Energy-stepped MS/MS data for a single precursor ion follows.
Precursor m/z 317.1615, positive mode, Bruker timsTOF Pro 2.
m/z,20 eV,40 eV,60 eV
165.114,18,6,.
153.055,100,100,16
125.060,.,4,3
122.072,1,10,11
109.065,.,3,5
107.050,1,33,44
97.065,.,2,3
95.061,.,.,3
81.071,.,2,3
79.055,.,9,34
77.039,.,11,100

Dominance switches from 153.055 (C8H9O3+) to 77.039 (C6H5+) across the collision energy range.
adduct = [M+H]+
formula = C16H20N4O3
smiles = Cc1cc(C(C)N2CCN(c3cnccn3)CC2)oc1C(=O)O
